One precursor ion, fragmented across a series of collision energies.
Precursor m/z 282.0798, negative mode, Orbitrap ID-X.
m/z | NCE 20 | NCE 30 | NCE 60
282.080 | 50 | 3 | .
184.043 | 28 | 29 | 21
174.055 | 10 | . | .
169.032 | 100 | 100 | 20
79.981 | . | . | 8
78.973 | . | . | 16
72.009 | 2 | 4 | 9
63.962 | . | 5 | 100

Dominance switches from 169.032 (C8H9O2S-) to 63.962 (O2S-) across the collision energy range.
The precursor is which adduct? [M-H]-
Write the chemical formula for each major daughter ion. 184.043 C8H10NO2S-; 169.032 C8H9O2S-; 78.973 HNO2S-; 63.962 O2S-
Proposed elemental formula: C13H17NO4S
Top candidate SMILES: C=CCC(NS(=O)(=O)c1ccccc1CC)C(=O)O
